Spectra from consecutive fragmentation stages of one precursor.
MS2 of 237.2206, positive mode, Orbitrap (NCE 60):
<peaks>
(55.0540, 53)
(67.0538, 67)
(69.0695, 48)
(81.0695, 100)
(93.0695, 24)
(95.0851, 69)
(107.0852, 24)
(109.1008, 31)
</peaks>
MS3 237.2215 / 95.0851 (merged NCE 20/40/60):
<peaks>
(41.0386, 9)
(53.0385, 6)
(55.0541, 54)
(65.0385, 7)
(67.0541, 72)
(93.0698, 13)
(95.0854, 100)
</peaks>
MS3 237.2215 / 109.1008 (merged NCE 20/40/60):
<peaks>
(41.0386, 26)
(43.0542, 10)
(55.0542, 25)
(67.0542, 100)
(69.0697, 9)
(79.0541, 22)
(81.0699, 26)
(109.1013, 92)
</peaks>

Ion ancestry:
C16H29O+, minus C9H18O gives C7H11+
C16H29O+, minus C8H16O gives C8H13+
1. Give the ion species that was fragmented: [M+H-H2O]+
2. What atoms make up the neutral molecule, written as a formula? C16H30O2
3. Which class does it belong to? Organooxygen compounds
4. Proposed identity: Ambroxdiol
5. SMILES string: CC1(C)CCCC2(C)C1CCC(C)(O)C2CCO
